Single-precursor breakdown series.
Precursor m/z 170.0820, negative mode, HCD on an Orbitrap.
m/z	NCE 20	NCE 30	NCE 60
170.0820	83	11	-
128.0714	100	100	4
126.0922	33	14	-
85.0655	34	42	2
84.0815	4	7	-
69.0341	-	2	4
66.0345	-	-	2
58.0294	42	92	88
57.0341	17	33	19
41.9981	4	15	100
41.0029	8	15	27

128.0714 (C6H10NO2-) dominates at low energy and 41.9981 (CNO-) at high energy.
Precursor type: [M-H]-. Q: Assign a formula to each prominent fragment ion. 128.0714 C6H10NO2-; 126.0922 C7H12NO-; 85.0655 C5H9O-; 58.0294 C2H4NO-; 57.0341 C3H5O-; 41.9981 CNO-; 41.0029 C2HO-. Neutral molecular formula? C8H13NO3. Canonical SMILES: CC(=O)NC(C)(C(=O)O)C1CC1. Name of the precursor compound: 2-cyclopropyl-2-acetamidopropanoic acid.
